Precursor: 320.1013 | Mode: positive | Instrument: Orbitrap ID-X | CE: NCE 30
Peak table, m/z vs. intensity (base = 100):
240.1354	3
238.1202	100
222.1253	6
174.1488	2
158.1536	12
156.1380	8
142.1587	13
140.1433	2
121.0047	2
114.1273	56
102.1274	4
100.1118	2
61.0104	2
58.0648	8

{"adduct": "[M+H]+", "neutral_mass": "319.0950", "fragments": "238.1202 C9H21NO4P+, 222.1253 C9H21NO3P+, 158.1536 C9H20NO+, 156.1380 C9H18NO+, 142.1587 C9H20N+, 114.1273 C7H16N+, 102.1274 C6H16N+, 58.0648 C3H8N+", "formula": "C9H23NO7P2", "smiles": "CCCCCN(C)CCC(O)(P(=O)(O)O)P(=O)(O)O", "name": "Ibandronic Acid"}
